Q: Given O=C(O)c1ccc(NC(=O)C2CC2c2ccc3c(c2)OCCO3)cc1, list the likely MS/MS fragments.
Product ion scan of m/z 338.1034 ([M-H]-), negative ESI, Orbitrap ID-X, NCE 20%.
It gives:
+++ (above 30% of base peak) at m/z 338.103 [C19H16NO5-].
++ (5-30%) at m/z 175.076 [C11H11O2-]	201.055 [C12H9O3-]	294.113 [C18H16NO3-].
+ (below 5%) at m/z 133.065 [C9H9O-]	268.097 [C16H14NO3-].
